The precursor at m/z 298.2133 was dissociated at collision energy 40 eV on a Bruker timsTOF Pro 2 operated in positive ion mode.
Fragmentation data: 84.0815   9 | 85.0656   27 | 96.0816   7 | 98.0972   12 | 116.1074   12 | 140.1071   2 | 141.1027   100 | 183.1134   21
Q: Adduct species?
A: [M+H]+
Q: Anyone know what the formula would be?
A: C15H27N3O3
Q: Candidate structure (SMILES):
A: COC1CC(N(C)C(=O)NCC2CCCN(C(C)=O)C2)C1
